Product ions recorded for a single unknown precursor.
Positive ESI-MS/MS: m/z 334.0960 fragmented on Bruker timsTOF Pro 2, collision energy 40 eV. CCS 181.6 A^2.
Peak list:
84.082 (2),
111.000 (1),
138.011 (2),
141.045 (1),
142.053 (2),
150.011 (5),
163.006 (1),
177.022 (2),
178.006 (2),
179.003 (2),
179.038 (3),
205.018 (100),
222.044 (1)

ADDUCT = [M+H]+
FORMULA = C16H16ClN3O3
SMILES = CC(NC(=O)c1cnn(-c2cccc(Cl)c2)c1)(C(=O)O)C1CC1
NAME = 2-{[1-(3-chlorophenyl)-1H-pyrazol-4-yl]formamido}-2-cyclopropylpropanoic acid
